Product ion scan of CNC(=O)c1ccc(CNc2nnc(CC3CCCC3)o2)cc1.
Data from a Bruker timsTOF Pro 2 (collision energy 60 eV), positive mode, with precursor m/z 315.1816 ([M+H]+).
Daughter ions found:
minor (≤ 5 %): 89.0391 [C7H5+] 103.0545 [C8H7+] 104.0501 [C7H6N+] 105.0574 [C7H7N+]
moderate (5–30 %): 77.0391 [C6H5+] 90.0467 [C7H6+] 91.0544 [C7H7+] 107.0495 [C7H7O+] 118.0416 [C6H4N3+] 119.0733 [C8H9N+]
major (> 30 %): 120.0812 [C8H10N+]
